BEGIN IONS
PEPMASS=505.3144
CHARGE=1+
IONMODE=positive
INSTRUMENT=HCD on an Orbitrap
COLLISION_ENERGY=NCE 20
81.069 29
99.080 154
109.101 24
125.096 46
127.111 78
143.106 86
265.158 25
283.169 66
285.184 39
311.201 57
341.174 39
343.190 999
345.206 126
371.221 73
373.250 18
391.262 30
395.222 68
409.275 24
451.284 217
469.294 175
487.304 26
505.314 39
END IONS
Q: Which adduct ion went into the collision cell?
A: [M+H-H2O]+
Q: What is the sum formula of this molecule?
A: C29H46O8
Q: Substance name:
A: 2-O-Acetyl-20-hydroxyecdysone
Q: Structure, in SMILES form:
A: CC(=O)OC1CC2(C)C(CC1O)C(=O)C=C1C2CCC2(C)C(C(C)(O)C(O)CCC(C)(C)O)CCC12O
Q: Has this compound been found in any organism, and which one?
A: Rhaponticum carthamoides
